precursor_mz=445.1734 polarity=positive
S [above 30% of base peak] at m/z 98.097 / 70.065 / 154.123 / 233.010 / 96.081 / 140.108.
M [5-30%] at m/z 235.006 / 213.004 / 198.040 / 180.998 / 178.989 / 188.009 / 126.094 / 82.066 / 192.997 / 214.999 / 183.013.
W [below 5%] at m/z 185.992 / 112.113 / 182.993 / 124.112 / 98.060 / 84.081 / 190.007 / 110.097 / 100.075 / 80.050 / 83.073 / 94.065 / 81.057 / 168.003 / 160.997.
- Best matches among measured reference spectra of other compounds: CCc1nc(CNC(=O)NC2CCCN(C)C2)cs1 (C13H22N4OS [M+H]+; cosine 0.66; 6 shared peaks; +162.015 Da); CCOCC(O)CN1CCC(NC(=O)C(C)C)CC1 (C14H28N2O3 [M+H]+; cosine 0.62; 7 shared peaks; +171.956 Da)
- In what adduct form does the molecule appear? [M+H]+
- Suggest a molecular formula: C19H24ClF3N6O
- Annotate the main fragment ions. 154.123 C9H16NO+; 140.108 C8H14NO+; 98.097 C6H12N+; 96.081 C6H10N+; 70.065 C4H8N+
- Neutral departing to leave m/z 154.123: C10H9ClF3N5
- Degree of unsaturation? 9
- Can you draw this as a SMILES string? CC1COCCN1C1CCN(Cc2nnnn2-c2ccc(Cl)cc2C(F)(F)F)CC1
- Instrument: Bruker timsTOF Pro 2
- Energy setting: 60 eV
- Collision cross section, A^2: 195.8
